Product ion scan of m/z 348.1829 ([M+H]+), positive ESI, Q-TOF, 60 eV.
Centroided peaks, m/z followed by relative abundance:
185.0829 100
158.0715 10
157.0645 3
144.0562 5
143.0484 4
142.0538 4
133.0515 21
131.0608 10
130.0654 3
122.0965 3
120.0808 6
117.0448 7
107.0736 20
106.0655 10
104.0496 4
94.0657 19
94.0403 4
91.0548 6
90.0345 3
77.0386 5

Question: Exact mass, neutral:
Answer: 347.1746
Question: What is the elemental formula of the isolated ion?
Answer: C20H22N5O+
Question: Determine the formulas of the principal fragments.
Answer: 185.0829 C10H9N4+; 158.0715 C9H8N3+; 131.0608 C8H7N2+; 107.0736 C7H9N+; 106.0655 C7H8N+
Question: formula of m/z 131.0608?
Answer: C8H7N2+
Question: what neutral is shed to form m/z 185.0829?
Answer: C10H13NO
Question: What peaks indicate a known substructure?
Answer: 77.0386 = phenyl
Question: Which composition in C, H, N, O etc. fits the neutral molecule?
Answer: C20H21N5O
Question: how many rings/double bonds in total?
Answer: 13
Question: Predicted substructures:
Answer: amide, nitrile, benzene ring, pyrazole, pyrimidine
Question: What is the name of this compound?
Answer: 3-{3-cyano-5,7-dimethylpyrazolo[1,5-a]pyrimidin-6-yl}-N-methyl-N-(4-methylphenyl)propanamide
Question: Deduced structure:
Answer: Cc1ccc(N(C)C(=O)CCc2c(C)nc3c(C#N)cnn3c2C)cc1
